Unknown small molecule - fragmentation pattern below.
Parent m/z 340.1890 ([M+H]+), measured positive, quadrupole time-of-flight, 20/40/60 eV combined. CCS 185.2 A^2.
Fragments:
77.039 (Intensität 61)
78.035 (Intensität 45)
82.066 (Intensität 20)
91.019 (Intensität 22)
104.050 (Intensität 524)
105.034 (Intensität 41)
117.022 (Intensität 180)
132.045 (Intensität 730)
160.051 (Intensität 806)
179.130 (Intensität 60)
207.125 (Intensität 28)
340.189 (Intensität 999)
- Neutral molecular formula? C17H21N7O
- Structure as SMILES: CCn1cnnc1C1CCN(C(=O)c2ccc3c(c2)nnn3C)CC1
- Compound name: 5-[4-(4-ethyl-4H-1,2,4-triazol-3-yl)piperidine-1-carbonyl]-1-methyl-1H-1,2,3-benzotriazole
